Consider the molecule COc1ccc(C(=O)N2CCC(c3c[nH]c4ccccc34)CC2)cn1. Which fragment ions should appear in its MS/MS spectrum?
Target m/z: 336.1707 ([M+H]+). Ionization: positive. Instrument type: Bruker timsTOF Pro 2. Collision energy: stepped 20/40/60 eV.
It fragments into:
major [over 30%] at m/z 136.040 / 336.171.
moderate [5 to 30%] at m/z 95.014 / 108.045.
minor [up to 5%] at m/z 93.021 / 138.056.
Ion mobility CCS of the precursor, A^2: 186.9
